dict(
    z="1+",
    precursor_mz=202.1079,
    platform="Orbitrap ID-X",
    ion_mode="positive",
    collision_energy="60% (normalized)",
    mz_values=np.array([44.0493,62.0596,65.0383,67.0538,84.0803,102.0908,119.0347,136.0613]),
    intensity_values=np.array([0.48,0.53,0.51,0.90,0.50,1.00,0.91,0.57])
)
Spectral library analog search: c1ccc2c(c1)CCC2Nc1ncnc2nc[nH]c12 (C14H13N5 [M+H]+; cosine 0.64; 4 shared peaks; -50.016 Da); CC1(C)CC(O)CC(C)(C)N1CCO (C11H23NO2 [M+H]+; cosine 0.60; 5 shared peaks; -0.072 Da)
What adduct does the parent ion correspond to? [M+H-H2O]+
Give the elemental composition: C10H13N5O
Signature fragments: 136.0613 = protonated adenine
Unsaturation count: 7
Any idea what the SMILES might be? C(O)C(C)=CCNc1ncnc2nc[nH]c12
What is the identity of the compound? trans-Zeatin
Which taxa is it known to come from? Zea mays, Solanum lycopersicum, among others
